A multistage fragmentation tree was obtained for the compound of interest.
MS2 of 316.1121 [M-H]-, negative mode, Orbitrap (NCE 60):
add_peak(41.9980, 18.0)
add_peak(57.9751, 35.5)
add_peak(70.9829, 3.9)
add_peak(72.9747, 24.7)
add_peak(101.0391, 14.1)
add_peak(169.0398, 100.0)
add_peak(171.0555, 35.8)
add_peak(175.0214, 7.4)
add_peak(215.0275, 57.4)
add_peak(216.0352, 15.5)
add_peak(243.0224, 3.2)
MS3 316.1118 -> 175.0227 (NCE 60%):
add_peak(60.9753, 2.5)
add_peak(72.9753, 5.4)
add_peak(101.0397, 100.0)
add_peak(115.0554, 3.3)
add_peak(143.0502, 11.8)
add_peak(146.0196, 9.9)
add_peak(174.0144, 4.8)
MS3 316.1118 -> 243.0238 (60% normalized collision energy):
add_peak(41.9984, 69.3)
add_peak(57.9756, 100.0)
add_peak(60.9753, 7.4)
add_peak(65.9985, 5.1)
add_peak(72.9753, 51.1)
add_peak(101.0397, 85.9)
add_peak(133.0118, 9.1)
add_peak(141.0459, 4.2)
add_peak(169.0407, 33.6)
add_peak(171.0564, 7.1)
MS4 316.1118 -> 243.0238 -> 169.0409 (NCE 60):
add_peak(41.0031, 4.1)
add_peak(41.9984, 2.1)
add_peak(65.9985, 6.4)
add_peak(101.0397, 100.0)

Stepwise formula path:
C16H18N3O2S- -(C4H11N)-> C12H7N2O2S- -(C2H2OS)-> C10H5N2O-
{"formula": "C16H19N3O2S", "smiles": "CCN(CC)C(=O)CSc1nc(=O)cc(-c2ccccc2)[nH]1"}
